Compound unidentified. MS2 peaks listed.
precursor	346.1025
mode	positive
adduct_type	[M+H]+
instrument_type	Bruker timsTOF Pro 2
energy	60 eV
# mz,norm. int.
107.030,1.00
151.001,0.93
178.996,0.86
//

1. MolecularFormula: C17H16FN3O2S
2. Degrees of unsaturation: 11
3. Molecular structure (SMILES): O=C(c1cc2cc(F)ccc2s1)N1CCCCCC1c1ncon1
